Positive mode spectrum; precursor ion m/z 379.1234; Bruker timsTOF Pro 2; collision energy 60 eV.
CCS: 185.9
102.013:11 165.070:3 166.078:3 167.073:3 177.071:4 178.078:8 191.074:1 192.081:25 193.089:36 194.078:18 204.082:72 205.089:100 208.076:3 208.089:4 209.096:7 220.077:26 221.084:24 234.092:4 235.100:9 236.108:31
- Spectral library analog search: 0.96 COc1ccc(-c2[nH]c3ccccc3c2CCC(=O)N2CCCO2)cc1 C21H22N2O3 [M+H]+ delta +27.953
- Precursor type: [M+H]+
- Composition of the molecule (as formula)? C20H18N4O2S
- RDBE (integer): 14
- Molecular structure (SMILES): COc1ccc(-c2[nH]c3ccccc3c2CCC(=O)Nc2nncs2)cc1
- Title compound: 3-[2-(4-methoxyphenyl)-1H-indol-3-yl]-N-(1,3,4-thiadiazol-2-yl)propanamide
